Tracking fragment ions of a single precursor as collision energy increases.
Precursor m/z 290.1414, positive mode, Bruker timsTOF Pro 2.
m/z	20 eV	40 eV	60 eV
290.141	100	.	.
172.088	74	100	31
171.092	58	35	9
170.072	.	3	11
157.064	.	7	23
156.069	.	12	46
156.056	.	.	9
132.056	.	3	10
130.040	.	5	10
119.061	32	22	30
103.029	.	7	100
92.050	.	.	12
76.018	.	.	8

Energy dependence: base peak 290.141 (C17H16N5+) at low CE -> 103.029 (C6H3N2+) at high CE.
Adduct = [M+H]+
Fragments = 172.088 C10H10N3+, 171.092 C11H11N2+, 170.072 C10H8N3+, 157.064 C9H7N3+, 156.069 C10H8N2+, 130.040 C7H4N3+, 119.061 C7H7N2+, 103.029 C6H3N2+
Formula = C17H15N5
Smiles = C1CC(c2nc3ccccc3[nH]2)N(c2ccc(C#N)cn2)C1
